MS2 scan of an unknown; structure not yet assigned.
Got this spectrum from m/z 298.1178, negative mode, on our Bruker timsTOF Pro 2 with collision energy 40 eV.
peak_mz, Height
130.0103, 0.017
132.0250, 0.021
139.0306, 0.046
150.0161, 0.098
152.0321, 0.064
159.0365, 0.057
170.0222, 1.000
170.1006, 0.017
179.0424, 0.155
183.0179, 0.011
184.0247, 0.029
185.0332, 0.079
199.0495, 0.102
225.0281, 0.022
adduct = [M-H]-
fragments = 199.0495 C9H6F3N2-, 185.0332 C8H4F3N2-, 179.0424 C9H5F2N2-, 170.0222 C8H3F3N-, 150.0161 C8H2F2N-
formula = C14H16F3N3O
groups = amide, aniline nitrogen, nitrile, benzene ring, trifluoromethyl
smiles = CC(C)(C)NC(=O)CNc1ccc(C#N)c(C(F)(F)F)c1
